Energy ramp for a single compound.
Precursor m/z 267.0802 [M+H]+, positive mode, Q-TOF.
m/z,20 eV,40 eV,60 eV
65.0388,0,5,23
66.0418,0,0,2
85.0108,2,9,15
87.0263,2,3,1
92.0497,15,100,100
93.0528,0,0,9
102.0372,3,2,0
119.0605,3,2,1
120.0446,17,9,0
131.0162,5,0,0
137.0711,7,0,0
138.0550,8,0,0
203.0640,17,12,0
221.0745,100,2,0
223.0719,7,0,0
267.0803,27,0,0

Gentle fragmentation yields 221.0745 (C11H13N2OS+) as the main ion, while stronger fragmentation makes 92.0497 (C6H6N+) the main ion.
Q: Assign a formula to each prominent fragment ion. 221.0745 C11H13N2OS+, 203.0640 C11H11N2S+, 120.0446 C7H6NO+, 92.0497 C6H6N+, 85.0108 C4H5S+. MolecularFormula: C12H14N2O3S. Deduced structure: Cc1cccc(C(=O)NC2(C(=O)O)CCSC2)n1.
